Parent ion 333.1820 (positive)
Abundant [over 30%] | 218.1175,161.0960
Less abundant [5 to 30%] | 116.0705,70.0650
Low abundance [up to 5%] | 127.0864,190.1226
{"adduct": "[M+H]+", "candidate_formulas": "C15H25FN2O5 (-0.1 ppm), C13H27F3N2O2S (+0.6 ppm), C16H29FN2S2 (-2.7 ppm), C18H24N2O4 (+3.4 ppm), C18H24F4O (-4.8 ppm); 18 CHNOPSFCl formulas within 5 ppm", "formula": "C18H24N2O4", "fragments": "218.1175 C13H16NO2+, 190.1226 C12H16NO+, 161.0960 C11H13O+, 127.0864 C6H11N2O+, 116.0705 C5H10NO2+, 70.0650 C4H8N+", "name": "2-{2-[(4-tert-butylphenyl)formamido]acetamido}-2-cyclopropylacetic acid", "smiles": "CC(C)(C)c1ccc(C(=O)NCC(=O)NC(C(=O)O)C2CC2)cc1", "instrument": "Orbitrap ID-X", "collision_energy": "20% (normalized)"}
